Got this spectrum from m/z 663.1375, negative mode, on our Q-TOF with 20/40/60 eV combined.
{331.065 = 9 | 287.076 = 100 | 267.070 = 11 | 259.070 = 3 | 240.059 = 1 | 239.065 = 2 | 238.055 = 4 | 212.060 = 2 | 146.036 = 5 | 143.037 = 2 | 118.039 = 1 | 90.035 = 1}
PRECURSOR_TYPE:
[2M-H]-
Formula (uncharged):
C15H10F2N4O3
Annotate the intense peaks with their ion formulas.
331.065 C15H9F2N4O3-; 146.036 C7H4N3O-
functional_groups:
carboxylic acid; amide; benzene ring; aryl fluoride
Q: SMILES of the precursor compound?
c12ccc(C(=O)NC(C(=O)O)c3cc(F)ccc3F)cc1nn[nH]2
